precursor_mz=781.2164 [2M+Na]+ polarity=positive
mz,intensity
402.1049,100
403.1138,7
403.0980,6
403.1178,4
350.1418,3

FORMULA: C18H16F3N3O3
INSTRUMENT: Bruker timsTOF Pro 2
COLLISION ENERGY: 20 eV
CCS: 269.6
